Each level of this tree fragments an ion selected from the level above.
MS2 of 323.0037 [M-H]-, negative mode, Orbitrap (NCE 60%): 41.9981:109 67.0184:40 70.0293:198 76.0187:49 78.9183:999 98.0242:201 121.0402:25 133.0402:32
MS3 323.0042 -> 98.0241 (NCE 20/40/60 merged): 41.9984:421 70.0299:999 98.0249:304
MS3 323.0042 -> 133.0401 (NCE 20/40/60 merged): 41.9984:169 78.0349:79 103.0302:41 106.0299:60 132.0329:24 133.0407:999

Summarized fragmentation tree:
C13H12BrN2O3- -(C9H8BrNO)-> C4H4NO2-
C13H12BrN2O3- -(C6H7BrO2)-> C7H5N2O-
Q: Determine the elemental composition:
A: C13H13BrN2O3
Q: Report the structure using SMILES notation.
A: OC(C)(CNC(=O)c1cncc(Br)c1)c1ccco1
